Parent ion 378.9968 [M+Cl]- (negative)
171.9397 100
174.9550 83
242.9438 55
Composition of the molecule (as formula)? C15H13BrN4O. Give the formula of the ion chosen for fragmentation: C15H13BrClN4O-. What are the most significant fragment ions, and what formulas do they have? 171.9397 C5H3BrNO-. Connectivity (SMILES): N#Cc1cc(N2CCC(Oc3ccncc3Br)C2)ccn1. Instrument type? Orbitrap ID-X. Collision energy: NCE 20.
